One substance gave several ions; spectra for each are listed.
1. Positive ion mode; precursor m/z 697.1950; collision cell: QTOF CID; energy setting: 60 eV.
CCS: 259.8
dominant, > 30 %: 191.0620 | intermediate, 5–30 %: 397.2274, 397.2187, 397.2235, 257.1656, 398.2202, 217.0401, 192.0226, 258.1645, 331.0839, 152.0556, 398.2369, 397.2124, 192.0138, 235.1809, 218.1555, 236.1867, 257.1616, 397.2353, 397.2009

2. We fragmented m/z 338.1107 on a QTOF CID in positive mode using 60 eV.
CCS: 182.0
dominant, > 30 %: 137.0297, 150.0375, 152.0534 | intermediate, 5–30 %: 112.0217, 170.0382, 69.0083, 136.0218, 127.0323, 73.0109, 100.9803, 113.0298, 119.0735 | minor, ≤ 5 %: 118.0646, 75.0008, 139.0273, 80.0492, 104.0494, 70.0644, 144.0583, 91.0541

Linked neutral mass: 337.1029 from 697.1950 as [2M+Na]+, 337.1034 from 338.1107 as [M+H]+
Q: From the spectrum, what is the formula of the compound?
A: C14H19N5OS2
Q: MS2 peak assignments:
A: from the [2M+Na]+ precursor, 192.0226 C8H6N3OS+; 191.0620 C8H12N2NaS+
Q: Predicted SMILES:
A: CCCc1nnc(NC(=O)NC(c2ncc(C)s2)C2CC2)s1
